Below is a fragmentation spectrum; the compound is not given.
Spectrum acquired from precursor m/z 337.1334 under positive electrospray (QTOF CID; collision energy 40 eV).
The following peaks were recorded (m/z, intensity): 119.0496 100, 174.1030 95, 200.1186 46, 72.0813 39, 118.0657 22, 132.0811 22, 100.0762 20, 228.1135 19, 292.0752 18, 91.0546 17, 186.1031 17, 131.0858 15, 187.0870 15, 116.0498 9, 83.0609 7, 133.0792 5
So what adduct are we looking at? [M+H]+. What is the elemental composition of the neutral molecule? C15H20N4O3S. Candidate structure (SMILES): Cc1ccccc1-c1nnc(S(=O)(=O)C(C)C(=O)N(C)C)n1C.
